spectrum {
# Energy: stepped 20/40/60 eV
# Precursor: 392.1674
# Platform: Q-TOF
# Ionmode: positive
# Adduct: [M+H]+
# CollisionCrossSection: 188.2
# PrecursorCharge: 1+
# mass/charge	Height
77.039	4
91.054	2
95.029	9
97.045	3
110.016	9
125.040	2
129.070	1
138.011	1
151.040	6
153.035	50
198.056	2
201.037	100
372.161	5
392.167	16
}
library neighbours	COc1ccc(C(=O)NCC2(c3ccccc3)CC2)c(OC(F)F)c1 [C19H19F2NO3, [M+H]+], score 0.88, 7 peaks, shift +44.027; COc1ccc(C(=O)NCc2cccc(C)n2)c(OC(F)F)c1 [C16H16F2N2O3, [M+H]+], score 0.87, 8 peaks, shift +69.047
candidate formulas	C21H23F2NO4 (+1.6 ppm), C19H25F4NOS (+2.1 ppm), C14H20F3N7O3 (+5.5 ppm), C13H31Cl2N5O2S (+6.6 ppm), C22H22ClN5 (+9.6 ppm); 102 CHNOPSFCl formulas within 10 ppm
formula	C21H23F2NO4
precursor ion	C21H24F2NO4+
smiles	COc1ccc(C(=O)NCC2(c3ccccc3)CCOCC2)c(OC(F)F)c1
